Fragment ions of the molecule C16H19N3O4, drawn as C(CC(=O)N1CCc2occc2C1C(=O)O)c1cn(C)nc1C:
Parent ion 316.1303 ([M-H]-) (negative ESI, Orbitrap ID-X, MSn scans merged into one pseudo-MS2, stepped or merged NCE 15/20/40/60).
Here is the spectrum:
41.9983 <0.26> "CNO-"; 65.0270 <0.15> "C4H3N-"; 80.0504 <0.26> "C5H6N-"; 93.0344 <0.08> "C6H5O-"; 94.0661 <0.08> "C6H8N-"; 95.0502 <0.14> "C6H7O-"; 108.0455 <0.09> "C6H6NO-"; 120.0453 <0.08> "C7H6NO-"; 121.0771 <0.22> "C7H9N2-"; 122.0611 <0.99> "C7H8NO-"; 149.0717 <0.37> "C8H9N2O-"; 166.0985 <0.43> "C8H12N3O-"; 245.1293 <0.06> "C14H17N2O2-"; 270.1247 <0.08> "C15H16N3O2-"; 272.1399 <1.00> "C15H18N3O2-"; 316.1298 <0.18> "C16H18N3O4-"
